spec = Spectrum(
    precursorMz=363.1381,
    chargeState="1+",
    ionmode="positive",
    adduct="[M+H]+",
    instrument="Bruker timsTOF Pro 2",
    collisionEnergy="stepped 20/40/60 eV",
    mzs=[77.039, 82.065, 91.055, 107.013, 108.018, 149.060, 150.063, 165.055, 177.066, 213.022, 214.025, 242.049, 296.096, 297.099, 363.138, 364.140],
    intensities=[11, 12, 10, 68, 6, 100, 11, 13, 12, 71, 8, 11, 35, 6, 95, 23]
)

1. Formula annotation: C18H22N2O4S
2. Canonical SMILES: O=S(=O)(c1ccc2c(c1)OCCCO2)N1CCC(n2cccc2)CC1
